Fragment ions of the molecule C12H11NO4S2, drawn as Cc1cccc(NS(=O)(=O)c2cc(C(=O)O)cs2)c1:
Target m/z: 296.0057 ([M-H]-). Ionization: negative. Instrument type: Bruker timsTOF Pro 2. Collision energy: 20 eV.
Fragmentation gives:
1) 80.981, 0.09
2) 106.066, 0.97
3) 170.028, 1.00
4) 188.054, 0.03
5) 296.005, 0.19
CCS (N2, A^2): 163.4
